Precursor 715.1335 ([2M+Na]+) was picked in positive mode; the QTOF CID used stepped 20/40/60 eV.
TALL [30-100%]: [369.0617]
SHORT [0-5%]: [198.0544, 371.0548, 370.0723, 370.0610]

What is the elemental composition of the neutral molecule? C13H13F3N4O2S. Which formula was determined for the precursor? C26H26F6N8NaO4S2+.
